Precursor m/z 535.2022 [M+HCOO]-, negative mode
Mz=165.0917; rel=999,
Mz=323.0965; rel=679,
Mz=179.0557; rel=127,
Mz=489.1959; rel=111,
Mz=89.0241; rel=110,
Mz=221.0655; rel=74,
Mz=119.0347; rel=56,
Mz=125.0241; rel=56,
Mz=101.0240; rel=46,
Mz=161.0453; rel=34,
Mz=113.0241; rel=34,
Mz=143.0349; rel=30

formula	C22H34O12
fragments	489.1959 C22H33O12-; 323.0965 C12H19O10-; 221.0655 C8H13O7-; 179.0557 C6H11O6-; 165.0917 C10H13O2-; 125.0241 C6H5O3-; 119.0347 C4H7O4-; 89.0241 C3H5O3-
diagnostic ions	113.0241 = hexuronic-acid or hexose ring fragment
name	jasminoside R
smiles	CC1=C(C(=O)OC2OC(COC3OC(CO)C(O)C(O)C3O)C(O)C(O)C2O)C(C)(C)CC=C1
reported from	Gardenia jasminoides
instrument	Orbitrap ID-X
collision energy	NCE 20%
